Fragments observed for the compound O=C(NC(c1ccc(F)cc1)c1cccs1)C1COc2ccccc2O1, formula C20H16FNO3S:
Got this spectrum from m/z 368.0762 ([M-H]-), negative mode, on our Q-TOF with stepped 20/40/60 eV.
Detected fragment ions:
(109.030 : 999)
(368.077 : 289)
(108.021 : 85)
(121.030 : 55)
(149.025 : 52)
(93.034 : 38)
(135.046 : 23)
CCS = 188.0
